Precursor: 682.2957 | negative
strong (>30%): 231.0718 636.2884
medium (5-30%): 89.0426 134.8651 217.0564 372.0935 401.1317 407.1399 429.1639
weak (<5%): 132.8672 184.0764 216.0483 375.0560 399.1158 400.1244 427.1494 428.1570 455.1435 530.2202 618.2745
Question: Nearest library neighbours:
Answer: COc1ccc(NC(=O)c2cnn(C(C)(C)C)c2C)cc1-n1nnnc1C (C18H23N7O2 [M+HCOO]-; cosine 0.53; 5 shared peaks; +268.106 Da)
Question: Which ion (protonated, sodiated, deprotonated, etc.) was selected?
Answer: [M+HCOO]-
Question: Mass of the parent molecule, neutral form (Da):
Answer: 637.2974
Question: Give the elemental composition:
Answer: C38H43N3O4S
Question: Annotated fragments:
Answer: 636.2884 C38H42N3O4S-; 429.1639 C26H25N2O2S-; 89.0426 C4H9S-
Question: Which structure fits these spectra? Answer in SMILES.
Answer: CCOc1ccc(-c2ccc(Cn3c(CC(C)(C)C(=O)O)c(SC(C)(C)C)c4cc(OCc5ccc(C)cn5)ccc43)cc2)cn1
Question: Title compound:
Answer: Fiboflapon
Question: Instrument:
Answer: Orbitrap ID-X, MSn scans merged into one pseudo-MS2
Question: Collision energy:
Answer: stepped or merged NCE 15/20/40/60
